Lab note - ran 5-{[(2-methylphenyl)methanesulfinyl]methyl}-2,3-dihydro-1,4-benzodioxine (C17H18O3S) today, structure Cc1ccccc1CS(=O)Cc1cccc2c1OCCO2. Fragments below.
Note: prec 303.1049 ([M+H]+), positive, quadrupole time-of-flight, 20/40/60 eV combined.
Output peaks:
**low abundance, ≤ 5 %** 91.055, 93.070, 103.054, 105.070
**less abundant, 5–30 %** 77.038, 105.034
**abundant, > 30 %** 149.060
CCS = 164.4
